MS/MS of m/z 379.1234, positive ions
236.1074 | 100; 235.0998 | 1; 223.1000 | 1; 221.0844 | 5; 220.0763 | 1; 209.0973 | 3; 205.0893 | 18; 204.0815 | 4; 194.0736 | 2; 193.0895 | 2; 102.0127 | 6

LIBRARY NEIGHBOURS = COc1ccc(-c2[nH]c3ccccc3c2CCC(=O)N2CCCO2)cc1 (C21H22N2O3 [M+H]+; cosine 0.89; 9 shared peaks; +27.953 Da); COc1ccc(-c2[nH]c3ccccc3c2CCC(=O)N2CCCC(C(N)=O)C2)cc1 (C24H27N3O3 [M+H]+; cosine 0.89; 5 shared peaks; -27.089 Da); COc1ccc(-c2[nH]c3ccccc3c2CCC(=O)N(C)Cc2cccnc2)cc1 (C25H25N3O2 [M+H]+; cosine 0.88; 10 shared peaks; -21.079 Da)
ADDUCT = [M+H]+
NEUTRAL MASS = 378.1150
FORMULA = C20H18N4O2S
FRAGMENTS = 236.1074 C16H14NO+; 205.0893 C15H11N+; 102.0127 C2H4N3S+
SMILES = C(CC(=O)Nc1nncs1)c1c(-c2ccc(OC)cc2)[nH]c2ccccc12
INSTRUMENT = Bruker timsTOF Pro 2
COLLISION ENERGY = 40 eV
CCS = 185.9
